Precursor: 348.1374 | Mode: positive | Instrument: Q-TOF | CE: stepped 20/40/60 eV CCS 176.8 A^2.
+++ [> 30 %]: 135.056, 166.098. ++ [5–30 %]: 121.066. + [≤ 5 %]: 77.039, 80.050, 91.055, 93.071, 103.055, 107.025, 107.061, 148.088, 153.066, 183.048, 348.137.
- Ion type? [M+H]+
- Formula: C17H21N3O3S
- Annotated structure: CC(c1ccc(S(C)(=O)=O)cc1)N(C)C(=O)c1cn2c(n1)CCC2
- Assigned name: N-[1-(4-methanesulfonylphenyl)ethyl]-N-methyl-5H,6H,7H-pyrrolo[1,2-a]imidazole-2-carboxamide
